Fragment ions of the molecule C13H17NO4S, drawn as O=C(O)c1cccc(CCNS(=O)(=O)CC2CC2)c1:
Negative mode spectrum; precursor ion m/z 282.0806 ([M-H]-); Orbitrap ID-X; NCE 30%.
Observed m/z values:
	picco 134.028: 100 (C4H8NO2S-)
	picco 135.045: 39 (C8H7O2-)
	picco 91.055: 28 (C7H7-)
	picco 282.080: 17 (C13H16NO4S-)
	picco 238.090: 15 (C12H16NO2S-)
	picco 91.981: 14 (CH2NO2S-)
	picco 78.973: 10 (HNO2S-)
	picco 64.970: 8 (HO2S-)
